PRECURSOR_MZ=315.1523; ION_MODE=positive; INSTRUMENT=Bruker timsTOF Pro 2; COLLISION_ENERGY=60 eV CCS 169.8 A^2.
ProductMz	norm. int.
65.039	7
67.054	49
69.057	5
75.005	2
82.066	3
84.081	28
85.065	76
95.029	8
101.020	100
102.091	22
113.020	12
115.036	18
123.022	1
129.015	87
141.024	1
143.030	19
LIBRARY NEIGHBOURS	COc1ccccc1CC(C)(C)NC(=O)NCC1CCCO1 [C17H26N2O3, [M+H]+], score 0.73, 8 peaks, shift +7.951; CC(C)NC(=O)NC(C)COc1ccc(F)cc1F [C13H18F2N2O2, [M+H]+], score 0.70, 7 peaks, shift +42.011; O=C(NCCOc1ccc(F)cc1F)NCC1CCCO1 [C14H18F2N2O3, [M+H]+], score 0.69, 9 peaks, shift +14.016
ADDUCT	[M+H]+
NEUTRAL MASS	314.1442
CANDIDATE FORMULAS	C10H18N8O4 (-0.2 ppm), C15H20F2N2O3 (+2.6 ppm), C10H21ClF2N6O (+5.3 ppm), C10H23FN4O4S (+8.3 ppm); 39 CHNOPSFCl formulas within 10 ppm
FORMULA	C15H20F2N2O3
SMILES	c1(OCC(C)NC(=O)NCC2CCCO2)ccc(F)cc1F
NAME	1-[1-(2,4-difluorophenoxy)propan-2-yl]-3-[(oxolan-2-yl)methyl]urea
